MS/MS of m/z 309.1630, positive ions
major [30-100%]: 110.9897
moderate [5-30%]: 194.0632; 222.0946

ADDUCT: [M+H]+
CANDIDATE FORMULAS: C16H24N2O2S (-0.4 ppm), C14H18F2N6 (-1.2 ppm), C14H26FO4P (+1.5 ppm), C16H21F5 (-2.0 ppm), C9H24N8S2 (-2.6 ppm); 13 CHNOPSFCl formulas within 5 ppm
FORMULA: C16H24N2O2S
FRAGMENTS: 222.0946 C12H16NOS+; 194.0632 C10H12NOS+; 110.9897 C5H3OS+
NEUTRAL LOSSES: C4H9NO (morpholine) to 222.0946
SMILES: O=C(c1ccsc1)N1CCCCC1CCN1CCOCC1
NAME: 4-{2-[1-(THIOPHENE-3-CARBONYL)PIPERIDIN-2-YL]ETHYL}MORPHOLINE
INSTRUMENT: Orbitrap ID-X
COLLISION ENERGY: 60% (normalized)
